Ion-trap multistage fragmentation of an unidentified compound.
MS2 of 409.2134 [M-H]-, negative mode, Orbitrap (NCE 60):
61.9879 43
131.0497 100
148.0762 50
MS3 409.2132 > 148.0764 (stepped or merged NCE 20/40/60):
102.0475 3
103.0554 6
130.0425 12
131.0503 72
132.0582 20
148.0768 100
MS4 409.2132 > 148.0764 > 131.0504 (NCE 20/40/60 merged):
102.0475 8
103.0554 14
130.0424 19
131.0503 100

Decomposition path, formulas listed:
C24H29N2O4- -(C15H19NO3)-> C9H10NO- -(H3N)-> C9H7O-
1. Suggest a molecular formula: C24H30N2O4
2. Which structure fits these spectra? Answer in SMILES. CCOc1ccc(C2(CNC(=O)NC3CCc4c(O)cccc43)CCOCC2)cc1
